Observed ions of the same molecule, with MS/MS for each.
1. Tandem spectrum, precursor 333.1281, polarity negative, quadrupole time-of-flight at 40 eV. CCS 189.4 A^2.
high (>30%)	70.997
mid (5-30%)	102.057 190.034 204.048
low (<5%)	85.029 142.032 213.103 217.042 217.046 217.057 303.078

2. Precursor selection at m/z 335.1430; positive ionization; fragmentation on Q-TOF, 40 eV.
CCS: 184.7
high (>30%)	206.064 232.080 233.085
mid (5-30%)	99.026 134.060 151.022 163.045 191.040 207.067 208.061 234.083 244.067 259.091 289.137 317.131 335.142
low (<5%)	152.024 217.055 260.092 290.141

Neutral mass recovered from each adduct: 334.1354 from 333.1281 as [M-H]-, 334.1357 from 335.1430 as [M+H]+.
{"formula": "C17H22N2O3S", "fragments": "from the [M+H]+ precursor, 289.137 C16H21N2OS+, 259.091 C14H15N2OS+, 232.080 C13H14NOS+, 206.064 C11H12NOS+, 191.040 C10H9NOS+", "smiles": "COc1ccc(-c2nc(C)c(C(C)NC(=O)C(C)(C)O)s2)cc1"}
